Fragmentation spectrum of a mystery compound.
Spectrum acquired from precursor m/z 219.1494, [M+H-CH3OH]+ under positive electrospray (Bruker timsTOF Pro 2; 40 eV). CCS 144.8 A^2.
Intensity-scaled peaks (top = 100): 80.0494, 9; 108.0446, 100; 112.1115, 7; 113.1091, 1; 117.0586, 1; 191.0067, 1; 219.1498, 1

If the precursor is [M+H-CH3OH]+, then M = 219.1494 + 31.0189 = 250.1683 Da.
Candidates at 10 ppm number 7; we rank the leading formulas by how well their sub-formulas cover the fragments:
C14H22N2O2 +0.8 ppm, 99%
C7H19FN8O +7.0 ppm, 9%
C11H23FN2O3 -3.7 ppm, 8%
Note: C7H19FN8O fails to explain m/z 112.1115, but C14H22N2O2 accounts for it as C7H14N+.
Chosen: C14H22N2O2. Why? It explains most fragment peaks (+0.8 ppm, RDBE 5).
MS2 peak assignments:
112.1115 C7H14N+, loss of C6H5NO
108.0446 C6H6NO+, loss of C7H13N
80.0494 C5H6N+, loss of C8H13NO
ID: COCC1CCCCN(C(=O)c2[nH]ccc2C)C1  FORMULA: C14H22N2O2
